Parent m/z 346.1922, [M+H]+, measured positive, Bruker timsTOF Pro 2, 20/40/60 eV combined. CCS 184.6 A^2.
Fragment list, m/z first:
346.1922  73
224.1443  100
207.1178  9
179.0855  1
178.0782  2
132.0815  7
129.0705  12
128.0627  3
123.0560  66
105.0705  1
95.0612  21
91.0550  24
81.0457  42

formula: C22H23N3O
smiles: O=C(CCc1c[nH]cn1)N1CCc2ccccc2C1Cc1ccccc1
